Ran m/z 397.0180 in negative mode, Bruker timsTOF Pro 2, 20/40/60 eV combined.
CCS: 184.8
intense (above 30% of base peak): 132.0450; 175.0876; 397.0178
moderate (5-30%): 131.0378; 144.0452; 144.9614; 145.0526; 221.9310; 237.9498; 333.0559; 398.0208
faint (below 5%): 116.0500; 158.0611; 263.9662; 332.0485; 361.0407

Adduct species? [M-H]-. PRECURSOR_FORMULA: C17H15Cl2N2O3S-. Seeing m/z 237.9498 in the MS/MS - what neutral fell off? C10H9NO. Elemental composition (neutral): C17H16Cl2N2O3S. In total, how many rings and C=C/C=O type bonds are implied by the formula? 10. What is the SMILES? O=C1Cc2ccccc2N1CCNS(=O)(=O)Cc1cc(Cl)cc(Cl)c1.
